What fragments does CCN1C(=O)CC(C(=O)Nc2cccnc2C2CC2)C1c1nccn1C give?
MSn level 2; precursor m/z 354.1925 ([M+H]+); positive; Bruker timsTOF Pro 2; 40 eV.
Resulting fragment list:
质荷比, 相对强度, 归属
83.061, 29, C4H7N2+
97.078, 7, C5H9N2+
112.076, 60, C6H10NO+
119.061, 10, C7H7N2+
121.077, 45, C7H9N2+
133.039, 12, C7H5N2O+
133.077, 14, C8H9N2+
135.093, 31, C8H11N2+
138.056, 35, C7H8NO2+
138.103, 42, C7H12N3+
147.055, 9, C8H7N2O+
149.071, 49, C8H9N2O+
161.071, 100, C9H9N2O+
175.051, 10, C9H7N2O2+
189.103, 23, C11H13N2O+
192.114, 30, C10H14N3O+
194.130, 8, C10H16N3O+
217.099, 11, 
220.109, 21, C11H14N3O2+
272.140, 17, C15H18N3O2+
Ion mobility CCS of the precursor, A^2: 191.3
